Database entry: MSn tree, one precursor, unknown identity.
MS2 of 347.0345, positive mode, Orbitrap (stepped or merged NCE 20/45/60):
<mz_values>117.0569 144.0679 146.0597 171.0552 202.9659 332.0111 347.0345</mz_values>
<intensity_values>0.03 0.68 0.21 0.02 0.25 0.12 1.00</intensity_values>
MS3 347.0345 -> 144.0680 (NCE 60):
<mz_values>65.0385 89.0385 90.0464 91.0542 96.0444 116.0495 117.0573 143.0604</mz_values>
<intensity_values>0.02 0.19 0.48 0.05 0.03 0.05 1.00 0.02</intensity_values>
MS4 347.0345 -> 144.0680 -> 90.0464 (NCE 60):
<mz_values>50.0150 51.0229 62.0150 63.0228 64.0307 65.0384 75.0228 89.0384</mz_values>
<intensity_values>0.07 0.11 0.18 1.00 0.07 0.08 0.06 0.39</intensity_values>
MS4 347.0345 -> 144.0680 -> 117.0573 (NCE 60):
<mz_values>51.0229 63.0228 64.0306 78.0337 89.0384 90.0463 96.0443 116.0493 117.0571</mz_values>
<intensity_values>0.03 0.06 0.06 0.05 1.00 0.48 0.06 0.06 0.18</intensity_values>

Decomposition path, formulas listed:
C17H13Cl2N2O2+ -(C8H5Cl2O2)-> C9H8N2+ -(C2H2N2)-> C7H6+
C17H13Cl2N2O2+ -(C8H5Cl2O2)-> C9H8N2+ -(CHN)-> C8H7N+
{"adduct": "[M+H]+", "formula": "C17H12Cl2N2O2", "smiles": "COc1c(Cl)cc(C(=O)Nc2cccc3ncccc23)cc1Cl"}
